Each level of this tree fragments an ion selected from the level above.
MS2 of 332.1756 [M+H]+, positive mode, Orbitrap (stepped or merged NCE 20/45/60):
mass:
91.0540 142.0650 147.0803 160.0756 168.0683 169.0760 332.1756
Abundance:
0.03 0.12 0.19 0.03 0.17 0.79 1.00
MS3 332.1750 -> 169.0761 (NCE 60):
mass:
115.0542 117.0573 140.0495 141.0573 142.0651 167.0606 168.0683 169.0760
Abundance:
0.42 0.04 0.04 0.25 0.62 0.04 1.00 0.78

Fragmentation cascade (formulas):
C21H22N3O+ -(C10H13NO)-> C11H9N2+
formula	C21H21N3O
smiles	CCCc1ccc(C(=O)NCc2cccnc2-c2ccncc2)cc1
name	N-([2,4'-bipyridin]-3-ylmethyl)-4-propylbenzamide
